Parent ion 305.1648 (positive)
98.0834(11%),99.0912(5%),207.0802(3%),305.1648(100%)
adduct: [M+H]+
neutral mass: 304.1576
formula: C20H20N2O
rdbe: 12
smiles: CN1CCN(c2cc3ccccc3c(=O)c3ccccc23)CC1
instrument: Orbitrap ID-X
collision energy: NCE 20%
